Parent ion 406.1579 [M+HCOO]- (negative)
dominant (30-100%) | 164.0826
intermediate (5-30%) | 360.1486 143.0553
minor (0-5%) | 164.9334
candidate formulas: C19H21F2N3O2 (-1.3 ppm), C14H27N5O2S2 (-2.5 ppm), C14H24F5N3S (-3.9 ppm); 65 CHNOPSFCl formulas within 10 ppm
formula: C19H21F2N3O2
groups: amide, benzene ring, pyrazole
smiles: Cn1cc(C2CC2C(=O)NC2CCCc3cc(OC(F)F)ccc32)cn1
instrument: Bruker timsTOF Pro 2
collision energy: 40 eV
ccs: 195.6
